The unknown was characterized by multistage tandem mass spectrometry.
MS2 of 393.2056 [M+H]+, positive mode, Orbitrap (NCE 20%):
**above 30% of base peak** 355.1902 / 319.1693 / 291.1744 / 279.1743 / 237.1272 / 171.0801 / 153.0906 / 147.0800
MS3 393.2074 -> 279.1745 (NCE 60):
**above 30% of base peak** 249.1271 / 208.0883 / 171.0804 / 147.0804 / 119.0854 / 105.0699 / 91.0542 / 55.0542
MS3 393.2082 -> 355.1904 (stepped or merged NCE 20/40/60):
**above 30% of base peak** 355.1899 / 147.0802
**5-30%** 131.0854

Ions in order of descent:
C22H30FO5+ -(C2H7FO4)-> C20H23O+
C22H30FO5+ -(FH3O)-> C22H27O4+
What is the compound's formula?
C22H29FO5
Structure, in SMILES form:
CC1CC2C3CCC4=CC(=O)C=CC4(C)C3(F)C(O)CC2(C)C1(O)C(=O)CO
